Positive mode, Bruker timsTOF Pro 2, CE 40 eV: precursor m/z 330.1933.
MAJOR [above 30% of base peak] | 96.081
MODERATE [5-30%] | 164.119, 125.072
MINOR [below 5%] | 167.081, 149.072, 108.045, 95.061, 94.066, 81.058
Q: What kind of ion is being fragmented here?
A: [M+H]+
Q: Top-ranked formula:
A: C17H23N5O2
Q: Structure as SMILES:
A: CC(=O)NCc1cc(OC2CCN(CCn3cccn3)C2)ccn1
